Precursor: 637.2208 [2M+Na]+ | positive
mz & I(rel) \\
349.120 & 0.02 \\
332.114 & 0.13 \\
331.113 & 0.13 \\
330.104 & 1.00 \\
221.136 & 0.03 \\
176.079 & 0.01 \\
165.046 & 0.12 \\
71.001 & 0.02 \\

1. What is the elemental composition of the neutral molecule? C15H18FN3OS
2. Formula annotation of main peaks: 330.104 C15H18FN3NaOS+, 165.046 C6H10N2NaS+
3. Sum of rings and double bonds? 8
4. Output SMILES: Cc1nc(CN(C)C(=O)NC(C)c2ccc(F)cc2)cs1
5. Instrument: Bruker timsTOF Pro 2
6. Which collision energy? 60 eV
7. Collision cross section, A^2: 232.2
